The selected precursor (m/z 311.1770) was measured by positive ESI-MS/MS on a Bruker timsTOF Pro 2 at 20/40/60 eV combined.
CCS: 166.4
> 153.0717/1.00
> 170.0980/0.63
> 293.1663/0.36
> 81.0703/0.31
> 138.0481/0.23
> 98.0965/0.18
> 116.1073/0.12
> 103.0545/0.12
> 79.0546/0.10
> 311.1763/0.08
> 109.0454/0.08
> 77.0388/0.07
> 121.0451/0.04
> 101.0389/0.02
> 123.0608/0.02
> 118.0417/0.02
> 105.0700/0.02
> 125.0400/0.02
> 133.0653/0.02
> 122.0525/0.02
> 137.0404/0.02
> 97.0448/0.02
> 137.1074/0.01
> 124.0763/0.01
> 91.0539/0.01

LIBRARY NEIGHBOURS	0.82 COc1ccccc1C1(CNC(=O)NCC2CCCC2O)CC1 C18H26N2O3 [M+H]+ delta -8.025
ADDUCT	[M+H]+
FORMULA	C16H23FN2O3
PRECURSOR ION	C16H24FN2O3+
NEUTRAL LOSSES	H2O (water) to 293.1663
RDBE	6
NAME	1-[2-(4-fluoro-3-methoxyphenyl)ethyl]-3-[(3-hydroxycyclopentyl)methyl]urea
SMILES	COc1cc(CCNC(=O)NCC2CCC(O)C2)ccc1F
